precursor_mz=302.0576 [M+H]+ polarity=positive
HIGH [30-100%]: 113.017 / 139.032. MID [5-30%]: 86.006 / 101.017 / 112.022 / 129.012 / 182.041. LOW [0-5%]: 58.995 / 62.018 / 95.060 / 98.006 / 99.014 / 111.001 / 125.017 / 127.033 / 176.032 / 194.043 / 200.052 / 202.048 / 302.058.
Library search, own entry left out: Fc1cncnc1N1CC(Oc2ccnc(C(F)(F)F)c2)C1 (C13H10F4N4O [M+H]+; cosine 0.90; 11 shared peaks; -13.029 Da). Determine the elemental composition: C12H10F3N3OS. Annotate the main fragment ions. 182.041 C9H6F2NO+, 139.032 C6H7N2S+, 113.017 C4H5N2S+, 101.017 C3H5N2S+, 86.006 C3H4NS+. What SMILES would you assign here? FC(F)(F)c1cc(OC2CN(c3nccs3)C2)ccn1. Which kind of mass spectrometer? Orbitrap ID-X. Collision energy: NCE 45%.
